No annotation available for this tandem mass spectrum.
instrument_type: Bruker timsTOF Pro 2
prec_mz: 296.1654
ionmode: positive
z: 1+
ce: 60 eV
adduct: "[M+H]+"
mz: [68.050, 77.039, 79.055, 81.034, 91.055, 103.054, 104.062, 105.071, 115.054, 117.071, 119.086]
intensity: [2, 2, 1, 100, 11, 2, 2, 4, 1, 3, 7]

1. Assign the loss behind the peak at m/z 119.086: C10H11NO2
2. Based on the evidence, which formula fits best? C19H21NO2
3. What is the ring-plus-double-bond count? 10
4. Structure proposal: C#CCN(Cc1ccco1)C(=O)CCc1ccc(CC)cc1
